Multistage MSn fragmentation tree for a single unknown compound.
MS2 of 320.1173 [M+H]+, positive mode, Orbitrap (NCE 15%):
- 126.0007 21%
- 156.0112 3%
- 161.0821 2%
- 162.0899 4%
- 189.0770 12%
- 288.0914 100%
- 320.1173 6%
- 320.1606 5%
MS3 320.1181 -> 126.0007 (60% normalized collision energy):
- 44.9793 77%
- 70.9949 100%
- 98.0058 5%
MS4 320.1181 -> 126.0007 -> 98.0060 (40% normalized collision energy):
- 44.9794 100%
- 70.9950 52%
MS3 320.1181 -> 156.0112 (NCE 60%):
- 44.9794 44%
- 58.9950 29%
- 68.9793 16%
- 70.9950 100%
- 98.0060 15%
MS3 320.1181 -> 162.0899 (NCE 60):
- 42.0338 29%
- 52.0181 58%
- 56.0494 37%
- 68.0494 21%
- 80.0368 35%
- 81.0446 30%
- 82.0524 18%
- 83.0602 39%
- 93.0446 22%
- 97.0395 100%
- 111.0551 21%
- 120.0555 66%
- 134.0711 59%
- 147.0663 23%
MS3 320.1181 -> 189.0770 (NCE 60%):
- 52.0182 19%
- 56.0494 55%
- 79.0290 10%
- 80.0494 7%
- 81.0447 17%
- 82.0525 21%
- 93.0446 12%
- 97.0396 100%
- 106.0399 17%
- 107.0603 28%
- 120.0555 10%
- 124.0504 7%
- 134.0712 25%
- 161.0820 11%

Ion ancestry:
C14H18N5O2S+ -(C9H14N4O)-> C5H4NOS+ -(CO)-> C4H4NS+
C14H18N5O2S+ -(C8H12N4)-> C6H6NO2S+
C14H18N5O2S+ -(C6H8NO2S)-> C8H10N4+
C14H18N5O2S+ -(C5H9NOS)-> C9H9N4O+
Formula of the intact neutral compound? C14H17N5O2S. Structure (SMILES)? COCc1ncsc1C(=O)N1CCN(c2cnccn2)CC1.
